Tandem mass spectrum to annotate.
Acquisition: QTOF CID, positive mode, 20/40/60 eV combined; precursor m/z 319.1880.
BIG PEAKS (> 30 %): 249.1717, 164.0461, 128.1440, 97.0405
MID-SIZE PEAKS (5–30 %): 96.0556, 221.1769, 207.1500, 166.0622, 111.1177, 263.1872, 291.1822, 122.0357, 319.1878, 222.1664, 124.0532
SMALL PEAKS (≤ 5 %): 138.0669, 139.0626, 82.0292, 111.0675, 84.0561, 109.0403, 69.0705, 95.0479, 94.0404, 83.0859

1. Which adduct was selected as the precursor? [M+H]+
2. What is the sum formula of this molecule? C15H22N6O2
3. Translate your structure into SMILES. Cc1nc(Cn2cc(C(=O)NCCC3CCCCC3)nn2)no1
